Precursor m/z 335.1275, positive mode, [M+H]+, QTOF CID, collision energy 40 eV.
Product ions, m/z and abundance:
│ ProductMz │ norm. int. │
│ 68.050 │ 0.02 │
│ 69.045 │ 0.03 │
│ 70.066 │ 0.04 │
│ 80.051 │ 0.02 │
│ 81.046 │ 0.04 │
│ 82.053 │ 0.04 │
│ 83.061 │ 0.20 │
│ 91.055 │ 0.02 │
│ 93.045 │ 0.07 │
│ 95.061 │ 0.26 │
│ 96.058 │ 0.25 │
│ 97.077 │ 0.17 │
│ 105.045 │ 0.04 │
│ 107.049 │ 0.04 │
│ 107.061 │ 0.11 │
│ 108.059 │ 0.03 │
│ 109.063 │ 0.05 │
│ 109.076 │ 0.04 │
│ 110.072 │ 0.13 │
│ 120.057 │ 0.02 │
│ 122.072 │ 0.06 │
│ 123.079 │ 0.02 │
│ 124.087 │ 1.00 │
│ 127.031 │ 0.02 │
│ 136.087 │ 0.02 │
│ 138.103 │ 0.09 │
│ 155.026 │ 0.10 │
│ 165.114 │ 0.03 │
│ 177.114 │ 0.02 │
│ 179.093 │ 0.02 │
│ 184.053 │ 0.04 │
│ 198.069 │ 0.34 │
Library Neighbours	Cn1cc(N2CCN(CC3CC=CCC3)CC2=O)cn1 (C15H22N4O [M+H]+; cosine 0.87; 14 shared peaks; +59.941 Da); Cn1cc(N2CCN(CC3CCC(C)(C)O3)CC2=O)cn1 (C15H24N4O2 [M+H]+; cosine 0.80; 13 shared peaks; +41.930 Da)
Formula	C16H19ClN4O2
Fragments	198.069 C10H13ClNO+, 124.087 C6H10N3+, 97.077 C5H9N2+, 95.061 C5H7N2+, 83.061 C4H7N2+
Groups	lactam, tertiary amine, benzene ring, piperazine, pyrazole, aryl chloride
Smiles	Cn1cc(N2CCN(CCOc3ccc(Cl)cc3)CC2=O)cn1
Name	4-[2-(4-chlorophenoxy)ethyl]-1-(1-methyl-1H-pyrazol-4-yl)piperazin-2-one
